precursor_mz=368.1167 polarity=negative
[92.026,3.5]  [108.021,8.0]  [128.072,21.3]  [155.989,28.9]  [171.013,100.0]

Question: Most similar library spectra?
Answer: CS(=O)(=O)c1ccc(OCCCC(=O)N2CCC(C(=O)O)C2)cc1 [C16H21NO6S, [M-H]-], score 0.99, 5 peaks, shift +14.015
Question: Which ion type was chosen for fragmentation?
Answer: [M-H]-
Question: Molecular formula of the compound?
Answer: C17H23NO6S
Question: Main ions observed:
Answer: 171.013 C7H7O3S-; 155.989 C6H4O3S-; 128.072 C6H10NO2-
Question: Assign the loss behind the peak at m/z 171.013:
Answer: C10H15NO3
Question: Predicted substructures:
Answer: carboxylic acid; amide; sulfone; benzene ring; piperidine
Question: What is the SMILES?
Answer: CS(=O)(=O)c1ccc(OCCCC(=O)N2CCCC(C(=O)O)C2)cc1
Question: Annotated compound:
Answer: 1-[4-(4-methanesulfonylphenoxy)butanoyl]piperidine-3-carboxylic acid
Question: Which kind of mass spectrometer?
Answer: Bruker timsTOF Pro 2
Question: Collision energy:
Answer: 40 eV
Question: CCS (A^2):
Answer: 194.6
